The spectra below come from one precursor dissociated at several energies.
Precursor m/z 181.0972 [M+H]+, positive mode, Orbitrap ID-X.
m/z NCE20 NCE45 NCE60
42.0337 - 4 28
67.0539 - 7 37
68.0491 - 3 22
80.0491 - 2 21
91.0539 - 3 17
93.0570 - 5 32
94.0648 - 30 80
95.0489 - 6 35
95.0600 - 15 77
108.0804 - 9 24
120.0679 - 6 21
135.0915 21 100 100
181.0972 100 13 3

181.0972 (C9H13N2O2+) rules the low-energy spectrum, and 135.0915 (C8H11N2+) rules the high-energy one.
Q: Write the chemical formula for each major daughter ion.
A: 135.0915 C8H11N2+, 120.0679 C7H8N2+, 108.0804 C7H10N+, 95.0600 C5H7N2+, 94.0648 C6H8N+, 93.0570 C6H7N+, 80.0491 C5H6N+, 67.0539 C5H7+
Q: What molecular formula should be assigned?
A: C9H12N2O2
Q: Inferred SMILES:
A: n1(C)ncc2c1CC(C(=O)O)CC2
